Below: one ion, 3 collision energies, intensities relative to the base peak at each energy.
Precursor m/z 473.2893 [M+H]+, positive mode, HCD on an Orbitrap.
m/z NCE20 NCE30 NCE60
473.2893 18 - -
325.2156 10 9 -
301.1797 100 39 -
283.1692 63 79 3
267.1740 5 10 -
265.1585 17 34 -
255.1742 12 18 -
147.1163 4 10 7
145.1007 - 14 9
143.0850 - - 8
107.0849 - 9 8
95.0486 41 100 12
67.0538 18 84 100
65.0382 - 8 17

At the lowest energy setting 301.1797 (C19H25O3+) is the base peak; at the highest, 67.0538 (C5H7+) is.
- Which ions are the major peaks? 301.1797 C19H25O3+; 283.1692 C19H23O2+; 265.1585 C19H21O+; 255.1742 C18H23O+; 145.1007 C11H13+; 95.0486 C6H7O+; 67.0538 C5H7+; 65.0382 C5H5+
- Based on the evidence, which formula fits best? C28H40O6
- Deduced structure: C1CC2C3CC4OC45C(O)CCC(=O)C5(C)C3CCC2(C)C1C(C)C1CC(C)=C(CO)C(=O)O1
- Name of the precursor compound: Dihydrowithaferin A
